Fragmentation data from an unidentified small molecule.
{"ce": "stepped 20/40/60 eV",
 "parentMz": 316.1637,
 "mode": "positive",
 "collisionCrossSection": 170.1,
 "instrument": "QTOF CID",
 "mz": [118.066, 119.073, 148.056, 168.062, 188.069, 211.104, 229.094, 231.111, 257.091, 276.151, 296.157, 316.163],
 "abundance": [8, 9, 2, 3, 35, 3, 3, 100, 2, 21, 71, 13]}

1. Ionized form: [M+H]+
2. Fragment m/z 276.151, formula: C15H19FN3O+
3. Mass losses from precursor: FH (hydrogen fluoride) to 296.157
4. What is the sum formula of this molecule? C15H20F3N3O
5. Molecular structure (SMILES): CCC(N)C(=O)N1CCN(c2ccc(C(F)(F)F)cc2)CC1
6. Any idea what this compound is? 2-amino-1-{4-[4-(trifluoromethyl)phenyl]piperazin-1-yl}butan-1-one
